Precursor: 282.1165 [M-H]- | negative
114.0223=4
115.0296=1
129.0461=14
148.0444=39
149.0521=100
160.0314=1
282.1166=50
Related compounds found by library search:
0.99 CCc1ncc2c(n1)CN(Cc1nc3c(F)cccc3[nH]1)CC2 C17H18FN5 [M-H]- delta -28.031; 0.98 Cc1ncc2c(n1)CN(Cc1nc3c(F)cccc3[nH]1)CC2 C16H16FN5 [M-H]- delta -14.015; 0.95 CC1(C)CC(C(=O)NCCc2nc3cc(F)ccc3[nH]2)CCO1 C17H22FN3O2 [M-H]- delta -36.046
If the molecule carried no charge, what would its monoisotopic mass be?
283.1233
Based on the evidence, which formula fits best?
C15H14FN5
What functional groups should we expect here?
tertiary amine; benzene ring; imidazole; pyrimidine; aryl fluoride
Name:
4-fluoro-2-({5H,6H,7H,8H-pyrido[3,4-d]pyrimidin-7-yl}methyl)-1H-1,3-benzodiazole
Connectivity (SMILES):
Fc1cccc2[nH]c(CN3CCc4cncnc4C3)nc12
Instrument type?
Bruker timsTOF Pro 2
Which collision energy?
stepped 20/40/60 eV
Collision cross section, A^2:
166.0
